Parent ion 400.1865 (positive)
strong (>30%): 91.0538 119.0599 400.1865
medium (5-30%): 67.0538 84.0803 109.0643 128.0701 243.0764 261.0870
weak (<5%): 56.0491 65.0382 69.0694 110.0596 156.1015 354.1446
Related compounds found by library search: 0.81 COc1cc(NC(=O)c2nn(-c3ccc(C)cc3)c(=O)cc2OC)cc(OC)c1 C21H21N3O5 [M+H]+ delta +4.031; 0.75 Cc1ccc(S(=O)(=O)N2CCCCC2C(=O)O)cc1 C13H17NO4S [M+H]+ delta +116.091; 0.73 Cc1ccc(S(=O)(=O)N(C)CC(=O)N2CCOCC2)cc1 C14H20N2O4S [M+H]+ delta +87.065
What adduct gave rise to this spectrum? [M+H]+
Formula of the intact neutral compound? C21H25N3O5
Inferred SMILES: CCOC(=O)C1CCN(C(=O)c2nn(-c3ccc(C)cc3)c(=O)cc2OC)CC1
MS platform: Orbitrap ID-X
CE: merged NCE 20/45/60
